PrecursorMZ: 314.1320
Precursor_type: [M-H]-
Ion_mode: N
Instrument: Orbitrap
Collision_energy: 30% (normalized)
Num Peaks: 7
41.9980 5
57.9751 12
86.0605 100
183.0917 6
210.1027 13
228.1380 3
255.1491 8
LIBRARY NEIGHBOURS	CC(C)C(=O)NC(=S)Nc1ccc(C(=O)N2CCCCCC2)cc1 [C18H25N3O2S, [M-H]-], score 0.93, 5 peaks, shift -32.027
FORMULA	C17H21N3OS
FRAGMENTS	183.0917 C12H11N2-, 86.0605 C4H8NO-, 57.9751 CNS-
SMILES	CCCC(=O)NC(=S)Nc1ccc(C2(C#N)CCCC2)cc1
